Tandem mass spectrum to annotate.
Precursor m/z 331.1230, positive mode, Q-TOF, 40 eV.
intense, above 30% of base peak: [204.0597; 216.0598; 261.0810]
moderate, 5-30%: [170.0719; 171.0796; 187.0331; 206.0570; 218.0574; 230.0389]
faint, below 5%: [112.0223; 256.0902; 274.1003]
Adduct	[M+H]+
Formula	C16H18N4O2S
Name	N-({[2-(pyridin-2-ylsulfanyl)pyridin-4-yl]carbamoyl}methyl)butanamide
Smiles	CCCC(=O)NCC(=O)Nc1ccnc(Sc2ccccn2)c1
